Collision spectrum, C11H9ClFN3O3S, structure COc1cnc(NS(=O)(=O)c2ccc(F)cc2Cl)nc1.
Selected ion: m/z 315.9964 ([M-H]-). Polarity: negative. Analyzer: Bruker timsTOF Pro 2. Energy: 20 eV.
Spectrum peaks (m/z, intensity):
237.0014	27
238.0112	3
252.0347	10
266.0048	95	C10H5FN3O3S-
267.0010	2
280.0175	19	C11H7FN3O3S-
300.9725	100	C10H5ClFN3O3S-
315.9958	43	C11H8ClFN3O3S-
